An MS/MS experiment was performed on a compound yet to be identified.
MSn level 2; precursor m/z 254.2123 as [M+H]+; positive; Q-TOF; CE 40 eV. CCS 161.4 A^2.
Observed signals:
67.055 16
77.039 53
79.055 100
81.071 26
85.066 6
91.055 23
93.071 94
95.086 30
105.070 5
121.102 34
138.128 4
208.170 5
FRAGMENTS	121.102 C9H13+, 95.086 C7H11+, 93.071 C7H9+, 91.055 C7H7+, 81.071 C6H9+, 79.055 C6H7+, 77.039 C6H5+, 67.055 C5H7+
FORMULA	C15H27NO2
RDBE	3
SMILES	CCOC1CC(NC2CCOC2)C12CCCCC2
